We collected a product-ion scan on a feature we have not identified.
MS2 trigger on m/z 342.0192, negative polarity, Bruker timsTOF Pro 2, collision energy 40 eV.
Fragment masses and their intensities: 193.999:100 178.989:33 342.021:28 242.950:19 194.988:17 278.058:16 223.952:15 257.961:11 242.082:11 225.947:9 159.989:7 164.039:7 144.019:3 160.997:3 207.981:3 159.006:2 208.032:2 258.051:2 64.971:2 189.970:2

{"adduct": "[M-H]-", "neutral_mass": "343.0257", "precursor_ion": "C12H12ClF3NO3S-", "fragments": "257.961 C7H4ClF3NO2S-; 242.950 C7H3ClF3O2S-; 223.952 C7H3ClF2O2S-; 178.989 C7H3ClF3-; 164.039 C5H10NO3S-; 144.019 C7H3F3-", "formula": "C12H13ClF3NO3S", "rdbe": "5", "groups": "sulfonamide, benzene ring, trifluoromethyl, aryl chloride", "smiles": "O=S(=O)(NCC1CCOC1)c1ccc(Cl)c(C(F)(F)F)c1"}
